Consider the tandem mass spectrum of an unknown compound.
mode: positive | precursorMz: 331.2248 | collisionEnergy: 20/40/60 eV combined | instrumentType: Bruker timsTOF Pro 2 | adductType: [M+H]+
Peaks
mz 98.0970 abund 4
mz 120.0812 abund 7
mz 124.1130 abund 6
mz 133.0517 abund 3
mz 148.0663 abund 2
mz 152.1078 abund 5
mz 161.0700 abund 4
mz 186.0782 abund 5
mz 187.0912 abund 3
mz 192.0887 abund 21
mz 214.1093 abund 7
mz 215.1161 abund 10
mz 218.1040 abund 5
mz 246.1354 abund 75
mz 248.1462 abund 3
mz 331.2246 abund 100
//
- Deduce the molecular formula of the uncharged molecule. C17H26N6O
- What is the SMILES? COCc1cc(N2CCCC2CN2CCCCC2)n2ncnc2n1
